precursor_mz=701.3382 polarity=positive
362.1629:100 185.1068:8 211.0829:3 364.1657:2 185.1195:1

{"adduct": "[2M+Na]+", "formula": "C20H22FN3O", "fragments": "211.0829 C11H12N2NaO+", "groups": "urea; benzene ring; pyridine; aryl fluoride", "name": "1-(5-fluoro-2,3-dihydro-1H-inden-1-yl)-3-{[1-(pyridin-2-yl)cyclobutyl]methyl}urea", "smiles": "O=C(NCC1(c2ccccn2)CCC1)NC1CCc2cc(F)ccc21", "instrument": "Bruker timsTOF Pro 2", "collision_energy": "stepped 20/40/60 eV", "ccs": "260.2"}
